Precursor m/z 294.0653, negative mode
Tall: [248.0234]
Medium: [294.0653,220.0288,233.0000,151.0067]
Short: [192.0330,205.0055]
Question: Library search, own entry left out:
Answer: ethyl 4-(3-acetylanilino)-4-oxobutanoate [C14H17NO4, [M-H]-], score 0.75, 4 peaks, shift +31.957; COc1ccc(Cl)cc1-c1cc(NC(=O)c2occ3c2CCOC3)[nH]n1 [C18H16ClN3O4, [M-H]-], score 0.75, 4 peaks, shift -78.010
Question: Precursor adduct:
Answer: [M-H]-
Question: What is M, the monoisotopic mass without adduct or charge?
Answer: 295.0724
Question: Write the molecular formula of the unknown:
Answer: C13H14ClN3O3
Question: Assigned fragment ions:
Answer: 248.0234 C11H7ClN3O2-; 220.0288 C10H7ClN3O-; 151.0067 C7H4ClN2-
Question: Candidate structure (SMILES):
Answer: CCOC(=O)CN(C)C(=O)c1n[nH]c2ccc(Cl)cc12
Question: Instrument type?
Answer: Bruker timsTOF Pro 2
Question: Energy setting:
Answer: 20 eV
Question: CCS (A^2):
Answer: 165.8
